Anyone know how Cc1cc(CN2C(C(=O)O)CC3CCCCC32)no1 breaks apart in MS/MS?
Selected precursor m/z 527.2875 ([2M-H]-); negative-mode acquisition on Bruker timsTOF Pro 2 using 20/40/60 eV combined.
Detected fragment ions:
263.140 100
82.030 48
168.103 6
219.150 6
CCS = 222.7
